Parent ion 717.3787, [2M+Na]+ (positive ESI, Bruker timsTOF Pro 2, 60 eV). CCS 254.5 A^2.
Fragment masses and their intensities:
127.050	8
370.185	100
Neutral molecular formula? C17H25N5O3. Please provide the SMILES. CN(C)Cc1cc(OC2CCN(CCN3C(=O)CNC3=O)C2)ccn1.
